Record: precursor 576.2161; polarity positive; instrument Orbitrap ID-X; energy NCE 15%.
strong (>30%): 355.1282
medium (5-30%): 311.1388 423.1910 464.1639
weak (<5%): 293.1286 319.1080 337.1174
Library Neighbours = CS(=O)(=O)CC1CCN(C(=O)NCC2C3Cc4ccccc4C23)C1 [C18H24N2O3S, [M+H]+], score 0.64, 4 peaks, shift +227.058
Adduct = [M+H]+
Candidate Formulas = C31H33N3O6S (-0.3 ppm), C26H32Cl2FN9O (-0.5 ppm), C26H37Cl2F2N5OS (+4.2 ppm), C28H38Cl2F3N3S (-4.8 ppm); 270 CHNOPSFCl formulas within 5 ppm
Formula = C31H33N3O6S
Fragments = 464.1639 C25H26N3O4S+, 337.1174 C19H17N2O4+, 311.1388 C18H19N2O3+, 293.1286 C18H17N2O2+
Class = Benzene and substituted derivatives / Benzenesulfonamides
Smiles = C1CCC(OC(=O)Nc2ccc3c(c2)c(Cc2ccc(C(=O)NS(=O)(=O)c4ccccc4C)cc2OC)cn3C)C1
Name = zafirlukast
